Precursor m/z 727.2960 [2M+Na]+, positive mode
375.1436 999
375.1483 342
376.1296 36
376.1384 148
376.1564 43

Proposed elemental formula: C19H20N4O3. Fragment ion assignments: 375.1436 C19H20N4NaO3+. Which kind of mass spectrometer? Bruker timsTOF Pro 2. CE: 40 eV. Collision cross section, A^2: 240.7.
